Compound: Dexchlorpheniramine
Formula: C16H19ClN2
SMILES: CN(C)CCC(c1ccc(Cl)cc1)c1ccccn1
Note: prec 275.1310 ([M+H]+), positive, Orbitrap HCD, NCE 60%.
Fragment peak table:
strong, over 30%: 167.073 [C12H9N+],230.074 [C14H13ClN+] | medium, 5 to 30%: 118.065 [C8H8N+],125.015 [C7H6Cl+],180.081 [C13H10N+],194.097 [C14H12N+],201.034 [C12H8ClN+],202.042 [C12H9ClN+] | weak, up to 5%: 91.054 [C7H7+],117.058 [C8H7N+]
